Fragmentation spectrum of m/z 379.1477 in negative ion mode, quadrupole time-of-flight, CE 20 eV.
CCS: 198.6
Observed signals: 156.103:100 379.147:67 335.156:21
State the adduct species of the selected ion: [M-H]-
Neutral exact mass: 380.1548
What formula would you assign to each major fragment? 335.156 C18H21F2N2O2-; 156.103 C8H14NO2-
Annotation, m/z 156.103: C8H14NO2-
Which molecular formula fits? C19H22F2N2O4
What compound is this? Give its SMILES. O=C(O)CCC1CCCN(C(=O)C2CCN(c3cc(F)cc(F)c3)C2=O)C1
